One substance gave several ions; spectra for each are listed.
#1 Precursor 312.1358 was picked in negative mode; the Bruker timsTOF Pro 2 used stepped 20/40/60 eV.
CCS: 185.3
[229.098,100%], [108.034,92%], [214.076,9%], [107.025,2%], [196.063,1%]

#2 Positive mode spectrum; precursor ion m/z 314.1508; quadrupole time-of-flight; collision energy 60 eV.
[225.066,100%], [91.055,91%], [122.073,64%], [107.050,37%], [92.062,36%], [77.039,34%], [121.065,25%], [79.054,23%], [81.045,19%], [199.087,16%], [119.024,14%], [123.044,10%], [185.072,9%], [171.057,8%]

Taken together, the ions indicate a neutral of 313.1431 from 312.1358 as [M-H]-, 313.1435 from 314.1508 as [M+H]+.
1. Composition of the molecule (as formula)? C17H19N3O3
2. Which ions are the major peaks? from the [M+H]+ precursor, 225.066 C13H9N2O2+, 122.073 C6H8N3+, 107.050 C7H7O+, 92.062 C7H8+, 91.055 C7H7+
3. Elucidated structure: C=CCNC(=O)Nc1ccc(Oc2ccc(C)cc2OC)nc1
